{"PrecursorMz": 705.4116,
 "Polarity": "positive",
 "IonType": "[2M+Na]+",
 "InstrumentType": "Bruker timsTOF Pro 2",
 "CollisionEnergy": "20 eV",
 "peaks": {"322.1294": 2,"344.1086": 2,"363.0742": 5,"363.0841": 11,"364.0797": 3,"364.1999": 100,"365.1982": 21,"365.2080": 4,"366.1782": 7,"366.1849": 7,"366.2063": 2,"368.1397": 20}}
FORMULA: C20H27N3O2
PRECURSOR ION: C40H54N6NaO4+
